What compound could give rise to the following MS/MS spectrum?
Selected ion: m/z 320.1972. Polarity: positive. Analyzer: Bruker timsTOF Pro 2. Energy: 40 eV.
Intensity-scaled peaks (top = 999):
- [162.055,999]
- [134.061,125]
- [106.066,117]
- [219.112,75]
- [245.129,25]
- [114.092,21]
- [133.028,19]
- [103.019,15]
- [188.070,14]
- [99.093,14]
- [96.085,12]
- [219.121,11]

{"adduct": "[M+H]+", "neutral_mass": "319.1896", "precursor_ion": "C17H26N3O3+", "fragments": "162.055 C9H8NO2+; 134.061 C8H8NO+; 106.066 C7H8N+", "formula": "C17H25N3O3", "rdbe": "7", "groups": "amide, alcohol, tertiary amine, benzene ring", "name": "3-[4-(1-hydroxypropan-2-yl)-1,4-diazepane-1-carbonyl]-N-methylbenzamide", "smiles": "CNC(=O)c1cccc(C(=O)N2CCCN(C(C)CO)CC2)c1"}
